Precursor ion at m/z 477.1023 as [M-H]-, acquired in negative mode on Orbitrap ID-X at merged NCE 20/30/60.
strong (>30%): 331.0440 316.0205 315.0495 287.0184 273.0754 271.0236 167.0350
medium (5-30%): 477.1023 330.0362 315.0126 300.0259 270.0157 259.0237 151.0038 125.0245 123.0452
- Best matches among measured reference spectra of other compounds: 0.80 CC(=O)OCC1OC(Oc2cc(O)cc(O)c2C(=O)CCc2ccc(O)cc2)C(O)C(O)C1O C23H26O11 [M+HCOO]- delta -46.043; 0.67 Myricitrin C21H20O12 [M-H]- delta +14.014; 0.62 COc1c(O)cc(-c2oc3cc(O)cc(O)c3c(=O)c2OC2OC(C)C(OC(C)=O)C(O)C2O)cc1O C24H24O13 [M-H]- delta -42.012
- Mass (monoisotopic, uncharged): 478.1111
- Which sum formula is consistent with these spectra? C22H22O12
- Observed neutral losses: C6H10O4 (an anhydro-deoxyhexose) to 331.0440
- Give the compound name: Mearnsitrin
- Canonical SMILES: COc1c(O)cc(-c2oc3cc(O)cc(O)c3c(=O)c2OC2OC(C)C(O)C(O)C2O)cc1O
- Where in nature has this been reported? Syzygium samarangense, Acacia silvestris, Acacia mearnsii, Acacia irrorata, among others
